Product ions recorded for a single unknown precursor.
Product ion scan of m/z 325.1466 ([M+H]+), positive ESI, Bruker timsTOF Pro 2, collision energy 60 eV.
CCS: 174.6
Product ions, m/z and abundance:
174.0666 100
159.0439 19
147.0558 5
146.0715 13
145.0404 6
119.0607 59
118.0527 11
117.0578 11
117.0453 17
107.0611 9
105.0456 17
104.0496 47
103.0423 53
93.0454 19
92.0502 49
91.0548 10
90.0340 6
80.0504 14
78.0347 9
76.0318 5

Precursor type [M+H]+; M(neutral) = 325.1466 - 1.0073 = 324.1393 Da.
Formula: C18H17FN4O, +2.1 ppm, RDBE 12 (one of 44 candidates at 10 ppm).
Fragment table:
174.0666 C9H8N3O+, loss of C9H10FN
159.0439 C8H5N3O+, loss of C10H13FN
147.0558 C8H7N2O+, loss of C10H11FN2
146.0715 C8H8N3+, loss of C10H10FNO
145.0404 C8H5N2O+, loss of C10H13FN2
117.0453 C7H5N2+, loss of C11H13FN2O
91.0548 C7H7+, loss of C11H11FN4O; benzyl/tropylium
Cleavage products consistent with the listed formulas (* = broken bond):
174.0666 *C(=O)c1cnn(C)c1-n1cccc1
159.0439 *C(=O)c1cnn(*)c1-n1cccc1
146.0715 *c1cnn(C)c1-n1cccc1
Formula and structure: C18H17FN4O; c1(-n2cccc2)c(C(=O)N2CC(c3ccccc3F)C2)cnn1C
